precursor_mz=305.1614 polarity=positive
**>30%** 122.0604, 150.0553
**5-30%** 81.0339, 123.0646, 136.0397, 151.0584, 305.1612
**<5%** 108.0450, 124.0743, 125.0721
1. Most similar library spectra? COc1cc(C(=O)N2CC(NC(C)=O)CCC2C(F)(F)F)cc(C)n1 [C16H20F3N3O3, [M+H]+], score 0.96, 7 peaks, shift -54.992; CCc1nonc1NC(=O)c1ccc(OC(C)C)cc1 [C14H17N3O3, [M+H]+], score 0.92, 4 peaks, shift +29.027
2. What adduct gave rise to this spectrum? [M+H]+
3. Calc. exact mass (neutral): 304.1535
4. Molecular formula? C15H20N4O3
5. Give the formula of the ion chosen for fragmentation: C15H21N4O3+
6. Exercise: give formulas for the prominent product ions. 150.0553 C8H8NO2+; 136.0397 C7H6NO2+; 124.0743 C7H10NO+; 122.0604 C7H8NO+; 108.0450 C6H6NO+; 81.0339 C5H5O+
7. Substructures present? amide; methoxy; urea; pyridine; piperidine
8. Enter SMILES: COc1cc(C(=O)N2CCC3C(C2)NC(=O)N3C)cc(C)n1
9. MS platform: Bruker timsTOF Pro 2
10. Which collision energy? 40 eV
11. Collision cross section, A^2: 167.3
